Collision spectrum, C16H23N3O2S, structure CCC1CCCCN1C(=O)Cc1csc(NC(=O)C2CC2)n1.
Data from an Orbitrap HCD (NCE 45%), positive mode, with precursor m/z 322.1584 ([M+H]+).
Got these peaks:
m/z 55.0543  120 | 69.0335  302 | 84.0808  26 | 97.1013  105 | 112.1123  42 | 113.0170  184 | 114.1279  999 | 115.0326  40 | 140.1072  388 | 141.0120  47 | 181.0434  351 | 254.1327  442
